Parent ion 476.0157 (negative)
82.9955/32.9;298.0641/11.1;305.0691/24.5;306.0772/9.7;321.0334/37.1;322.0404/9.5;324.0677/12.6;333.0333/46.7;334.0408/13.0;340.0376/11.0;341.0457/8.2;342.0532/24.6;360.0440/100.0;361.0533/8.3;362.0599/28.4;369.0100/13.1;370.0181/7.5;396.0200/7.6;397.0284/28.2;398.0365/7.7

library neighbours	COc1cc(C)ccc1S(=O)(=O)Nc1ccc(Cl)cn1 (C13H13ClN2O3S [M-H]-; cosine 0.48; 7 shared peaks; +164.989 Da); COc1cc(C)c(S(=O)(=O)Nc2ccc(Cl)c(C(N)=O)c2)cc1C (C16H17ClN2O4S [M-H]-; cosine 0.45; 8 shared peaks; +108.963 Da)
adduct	[M-H]-
neutral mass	477.0229
formula	C20H14Cl2FN5O2S
fragments	398.0365 C19H11Cl2FN5-, 362.0599 C19H10ClFN5-, 361.0533 C19H9ClFN5-
groups	aniline nitrogen, sulfonamide, benzene ring, pyridine, pyrimidine, aryl fluoride, aryl chloride
smiles	CS(=O)(=O)Nc1cc(-c2ccc3ncnc(Nc4ccc(F)c(Cl)c4)c3c2)cnc1Cl
instrument	Orbitrap ID-X
collision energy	NCE 60%
